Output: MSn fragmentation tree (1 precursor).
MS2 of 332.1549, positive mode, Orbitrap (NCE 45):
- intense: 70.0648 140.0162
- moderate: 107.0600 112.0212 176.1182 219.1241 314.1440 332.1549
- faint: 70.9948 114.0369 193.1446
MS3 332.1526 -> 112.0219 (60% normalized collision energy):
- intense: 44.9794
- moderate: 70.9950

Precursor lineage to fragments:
C16H22N5OS+ -(C11H16N4O)-> C5H6NS+
1. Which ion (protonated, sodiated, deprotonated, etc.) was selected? [M+H]+
2. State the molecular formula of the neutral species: C16H21N5OS
3. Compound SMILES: Cc1cc(N2CCCC2)nc(CNC(=O)c2sc(C)nc2C)n1
